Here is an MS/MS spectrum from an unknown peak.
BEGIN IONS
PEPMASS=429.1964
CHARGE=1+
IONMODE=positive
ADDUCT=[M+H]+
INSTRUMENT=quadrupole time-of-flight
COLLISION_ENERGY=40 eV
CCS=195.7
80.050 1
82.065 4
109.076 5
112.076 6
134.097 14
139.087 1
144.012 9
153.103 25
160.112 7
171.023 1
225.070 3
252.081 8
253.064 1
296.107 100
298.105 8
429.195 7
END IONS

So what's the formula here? C22H28N4O3S
What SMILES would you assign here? O=C(NCCN1CCc2ccccc2C1)C1CCN(S(=O)(=O)c2cccnc2)CC1
Can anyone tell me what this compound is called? 1-(pyridine-3-sulfonyl)-N-[2-(1,2,3,4-tetrahydroisoquinolin-2-yl)ethyl]piperidine-4-carboxamide
